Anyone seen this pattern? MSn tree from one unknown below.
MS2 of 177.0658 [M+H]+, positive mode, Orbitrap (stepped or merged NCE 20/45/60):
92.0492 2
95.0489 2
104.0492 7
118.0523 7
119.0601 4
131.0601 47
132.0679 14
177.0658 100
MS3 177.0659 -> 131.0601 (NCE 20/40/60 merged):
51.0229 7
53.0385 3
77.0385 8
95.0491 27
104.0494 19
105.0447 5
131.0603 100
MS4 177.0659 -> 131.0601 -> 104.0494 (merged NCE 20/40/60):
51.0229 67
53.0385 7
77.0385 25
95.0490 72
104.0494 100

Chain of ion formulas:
C9H9N2O2+ -(CH2O2)-> C8H7N2+ -(CHN)-> C7H6N+
Q: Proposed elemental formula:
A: C9H8N2O2
Q: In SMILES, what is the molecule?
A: O=C(O)Cn1cnc2ccccc21
